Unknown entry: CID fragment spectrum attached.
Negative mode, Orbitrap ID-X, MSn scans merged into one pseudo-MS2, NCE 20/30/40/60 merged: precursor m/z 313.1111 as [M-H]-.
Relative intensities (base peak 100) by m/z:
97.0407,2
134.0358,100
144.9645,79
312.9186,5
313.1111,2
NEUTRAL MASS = 314.1179
PRECURSOR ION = C16H14FN4O2-
FRAGMENTS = 134.0358 C6H4N3O-
FORMULA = C16H15FN4O2
RDBE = 11
GROUPS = amide, benzene ring, pyrazole, aryl fluoride
SMILES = O=C(CCn1ccn2nccc2c1=O)NCc1ccc(F)cc1
NAME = N-[(4-fluorophenyl)methyl]-3-{4-oxo-4H,5H-pyrazolo[1,5-a]pyrazin-5-yl}propanamide
